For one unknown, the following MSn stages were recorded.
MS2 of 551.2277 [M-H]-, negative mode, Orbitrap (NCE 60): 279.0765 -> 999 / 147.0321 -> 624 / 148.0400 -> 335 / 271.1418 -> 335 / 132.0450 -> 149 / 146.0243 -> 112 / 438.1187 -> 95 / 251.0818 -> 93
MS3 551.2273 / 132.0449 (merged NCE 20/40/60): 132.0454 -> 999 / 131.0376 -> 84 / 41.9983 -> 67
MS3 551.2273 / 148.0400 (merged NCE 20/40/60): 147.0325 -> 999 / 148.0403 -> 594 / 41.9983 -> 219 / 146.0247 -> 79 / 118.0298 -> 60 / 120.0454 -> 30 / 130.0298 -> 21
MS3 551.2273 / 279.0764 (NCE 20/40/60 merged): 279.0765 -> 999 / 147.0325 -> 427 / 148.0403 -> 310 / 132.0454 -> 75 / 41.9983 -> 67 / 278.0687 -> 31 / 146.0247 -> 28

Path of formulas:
C30H30F3N4O3-, minus C22H24F3N3O2 gives C8H6NO-
C30H30F3N4O3-, minus C22H24F3N3O gives C8H6NO2-
C30H30F3N4O3-, minus C14H19F3N2 gives C16H11N2O3-
Q: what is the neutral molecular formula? C30H31F3N4O3
Which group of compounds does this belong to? Benzenoids > Benzene and substituted derivatives > Anilides
Proposed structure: CCN1CCN(Cc2ccc(C(=O)Nc3ccc(C)c(Oc4ccc5c(c4)CC(=O)N5)c3)cc2C(F)(F)F)CC1
Structure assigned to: DDR1-IN-1
